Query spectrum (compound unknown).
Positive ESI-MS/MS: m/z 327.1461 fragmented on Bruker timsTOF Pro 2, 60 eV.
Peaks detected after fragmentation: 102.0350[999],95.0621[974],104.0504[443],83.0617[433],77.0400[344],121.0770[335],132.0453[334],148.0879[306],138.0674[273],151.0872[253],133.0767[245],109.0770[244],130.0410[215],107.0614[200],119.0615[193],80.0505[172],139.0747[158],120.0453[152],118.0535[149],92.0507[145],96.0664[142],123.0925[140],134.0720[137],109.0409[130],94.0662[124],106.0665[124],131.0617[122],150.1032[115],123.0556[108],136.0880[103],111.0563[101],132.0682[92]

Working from [M+H]+: M = 327.1461 - 1.0073 = 326.1388 Da.
Elemental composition C17H18N4O3 (+2.9 ppm, RDBE 11), picked from 44 formulas within 10 ppm.
Fragments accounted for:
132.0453 C8H6NO+, loss of C9H13N3O2
121.0770 C7H9N2+, loss of C10H10N2O3
104.0504 C7H6N+, loss of C10H13N3O3
102.0350 C7H4N+, loss of C10H15N3O3
95.0621 C5H7N2+, loss of C12H12N2O3
83.0617 C4H7N2+, loss of C13H12N2O3
77.0400 C6H5+, loss of C11H14N4O3; phenyl
Rough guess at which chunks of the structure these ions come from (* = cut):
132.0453 *COc1ccccc1C#N
104.0504 *c1ccccc1C#N
102.0350 *c1ccccc1C#N
95.0621 *C(*)c1ccnn1C
ID: Cn1nccc1C1OCCC1NC(=O)COc1ccccc1C#N  FORMULA: C17H18N4O3
